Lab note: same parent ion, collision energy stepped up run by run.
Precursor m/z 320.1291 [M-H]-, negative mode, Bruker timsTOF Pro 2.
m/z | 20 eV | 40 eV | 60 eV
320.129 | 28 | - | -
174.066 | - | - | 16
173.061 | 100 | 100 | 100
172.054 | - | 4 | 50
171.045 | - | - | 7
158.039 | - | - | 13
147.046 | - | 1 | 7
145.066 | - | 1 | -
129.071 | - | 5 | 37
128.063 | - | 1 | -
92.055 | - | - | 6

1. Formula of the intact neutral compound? C20H19NO3
2. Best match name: N-(2,5-dimethylphenyl)-5,7-dimethyl-4-oxo-4H-chromene-2-carboxamide
3. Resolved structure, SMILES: Cc1ccc(C)c(NC(=O)c2cc(=O)c3c(C)cc(C)cc3o2)c1
